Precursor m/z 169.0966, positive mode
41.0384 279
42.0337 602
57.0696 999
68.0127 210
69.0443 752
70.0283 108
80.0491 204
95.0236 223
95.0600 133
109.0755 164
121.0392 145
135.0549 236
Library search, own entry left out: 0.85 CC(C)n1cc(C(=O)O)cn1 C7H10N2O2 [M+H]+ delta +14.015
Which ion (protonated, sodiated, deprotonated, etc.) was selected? [M+H]+
neutral_monoisotopic_mass: 168.0899
Elemental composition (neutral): C8H12N2O2
The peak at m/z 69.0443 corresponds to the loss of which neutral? C5H8O2
Q: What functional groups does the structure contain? carboxylic acid, pyrazole
Structure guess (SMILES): CC(C)(C)c1[nH]ncc1C(=O)O
Instrument: Orbitrap ID-X
Which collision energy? NCE 60
